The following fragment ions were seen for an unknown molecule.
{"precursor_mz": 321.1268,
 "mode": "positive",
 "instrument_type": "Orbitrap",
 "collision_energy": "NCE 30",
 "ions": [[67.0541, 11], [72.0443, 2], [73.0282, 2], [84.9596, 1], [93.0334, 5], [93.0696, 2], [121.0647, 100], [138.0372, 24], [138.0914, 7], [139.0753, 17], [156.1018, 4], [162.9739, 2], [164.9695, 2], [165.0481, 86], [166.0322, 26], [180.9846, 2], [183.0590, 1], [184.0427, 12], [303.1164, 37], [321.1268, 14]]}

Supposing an [M+H]+ ion, M works out to 321.1268 - 1.0073 = 320.1195 Da.
29 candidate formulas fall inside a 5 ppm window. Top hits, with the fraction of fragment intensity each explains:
C16H20N2O3S +0.2 ppm, 98%
C9H20N8OS2 -2.0 ppm, 88%
C13H21FN2O4S -3.4 ppm, 87%
m/z 73.0282 -> C3H5O2+ (from C16H20N2O3S); no match within C9H20N8OS2.
Final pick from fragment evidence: C16H20N2O3S, at +0.2 ppm, RDBE 8.
Breaking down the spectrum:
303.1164 C16H19N2O2S+, loss of water (H2O)
166.0322 C8H8NOS+, loss of C8H13NO2
165.0481 C8H9N2S+, loss of C8H12O3
138.0372 C7H8NS+, loss of C9H13NO3
121.0647 C8H9O+, loss of C8H12N2O2S
Assign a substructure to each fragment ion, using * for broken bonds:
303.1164 *C(=O)C1C2CCC(C2)C1NC(=O)Cc1csc(C2CC2)n1
166.0322 *C(=O)Cc1csc(C2CC2)n1
138.0372 *Cc1csc(C2CC2)n1
121.0647 *C(=O)C1C2CCC(C2)C1*
Correct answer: C1CC2CC1C(NC(=O)Cc1csc(C3CC3)n1)C2C(=O)O with formula C16H20N2O3S
